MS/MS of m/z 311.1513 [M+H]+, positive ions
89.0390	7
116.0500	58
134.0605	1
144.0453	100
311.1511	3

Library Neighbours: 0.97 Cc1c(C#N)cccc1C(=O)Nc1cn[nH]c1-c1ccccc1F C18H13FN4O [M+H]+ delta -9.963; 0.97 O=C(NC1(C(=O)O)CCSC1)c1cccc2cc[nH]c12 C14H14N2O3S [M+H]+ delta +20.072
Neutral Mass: 310.1430
Formula: C17H18N4O2
Fragments: 144.0453 C9H6NO+; 116.0500 C8H6N+
Smiles: Cc1noc(C2CCN(C(=O)c3cccc4cc[nH]c34)CC2)n1
Instrument: Bruker timsTOF Pro 2
Collision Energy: stepped 20/40/60 eV
